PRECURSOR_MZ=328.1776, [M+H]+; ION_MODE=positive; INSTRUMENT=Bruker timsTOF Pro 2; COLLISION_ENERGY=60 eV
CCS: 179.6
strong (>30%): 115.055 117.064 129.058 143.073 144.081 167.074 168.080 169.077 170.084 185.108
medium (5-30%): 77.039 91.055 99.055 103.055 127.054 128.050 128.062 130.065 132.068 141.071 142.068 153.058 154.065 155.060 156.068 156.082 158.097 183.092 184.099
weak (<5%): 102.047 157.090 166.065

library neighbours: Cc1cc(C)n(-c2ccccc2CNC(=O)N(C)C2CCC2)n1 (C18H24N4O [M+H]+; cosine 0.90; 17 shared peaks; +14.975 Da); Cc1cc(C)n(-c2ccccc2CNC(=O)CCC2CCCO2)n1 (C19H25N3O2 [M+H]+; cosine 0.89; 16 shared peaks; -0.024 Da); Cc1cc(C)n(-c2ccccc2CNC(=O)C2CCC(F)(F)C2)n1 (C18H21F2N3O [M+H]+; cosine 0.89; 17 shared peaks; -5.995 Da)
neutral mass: 327.1695
candidate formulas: C14H30FNO2S2 (+0.4 ppm), C11H27Cl2N7 (-0.5 ppm), C17H21N5O2 (+2.4 ppm), C13H26FNO7 (+3.0 ppm); 31 CHNOPSFCl formulas within 10 ppm
formula: C17H21N5O2
fragments: 185.108 C12H13N2+, 170.084 C11H10N2+, 169.077 C11H9N2+
diagnostic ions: 91.055 = benzyl/tropylium
smiles: Cc1cc(C)n(-c2ccccc2CNC(=O)N2CCNC(=O)C2)n1
